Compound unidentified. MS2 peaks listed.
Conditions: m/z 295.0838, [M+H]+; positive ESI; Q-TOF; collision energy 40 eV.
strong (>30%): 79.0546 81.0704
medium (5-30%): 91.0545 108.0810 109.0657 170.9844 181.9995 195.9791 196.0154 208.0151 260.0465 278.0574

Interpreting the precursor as [M+H]+ gives M = 295.0838 - 1.0073, i.e. 294.0765 Da.
Taking C10H13F3N4OS from the 49 candidates at 10 ppm (+1.0 ppm error, RDBE 5).
Candidate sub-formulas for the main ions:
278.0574 C10H11F3N3OS+, loss of ammonia (H3N)
181.9995 C4H3F3N3S+, loss of C6H11NO
109.0657 C7H9O+, loss of C3H5F3N4S
108.0810 C7H10N+, loss of C3H4F3N3OS
91.0545 C7H7+, loss of C3H7F3N4OS
81.0704 C6H9+, loss of C4H5F3N4OS
79.0546 C6H7+, loss of C4H7F3N4OS
Substructure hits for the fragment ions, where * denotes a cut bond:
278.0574 *C(=O)C1CCC(C)N(c2nnc(C(F)(F)F)s2)C1
181.9995 *CN(*)c1nnc(C(F)(F)F)s1
The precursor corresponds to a C10H13F3N4OS species with structure CC1CCC(C(N)=O)CN1c1nnc(C(F)(F)F)s1.
